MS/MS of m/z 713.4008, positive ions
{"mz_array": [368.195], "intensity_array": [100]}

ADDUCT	[2M+Na]+
FORMULA	C19H27N3O3
FRAGMENTS	368.195 C19H27N3NaO3+
INSTRUMENT	Bruker timsTOF Pro 2
COLLISION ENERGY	20/40/60 eV combined
CCS	273.4
